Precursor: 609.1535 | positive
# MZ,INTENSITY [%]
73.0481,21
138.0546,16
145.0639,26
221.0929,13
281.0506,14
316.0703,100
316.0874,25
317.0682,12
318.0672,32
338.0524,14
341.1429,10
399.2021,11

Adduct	[2M+Na]+
Formula	C15H16ClNO3
Precursor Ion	C30H32Cl2N2NaO6+
Fragments	316.0703 C15H16ClNNaO3+, 221.0929 C14H14NaO+, 145.0639 C10H9O+, 138.0546 C7H8NO2+
Rdbe	8
Groups	carboxylic acid, amide, benzene ring, pyrrolidine, aryl chloride
Smiles	O=C(O)C1CCCN1C(=O)C1CC1c1ccccc1Cl
Instrument	Bruker timsTOF Pro 2
Collision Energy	60 eV
Ccs	281.4
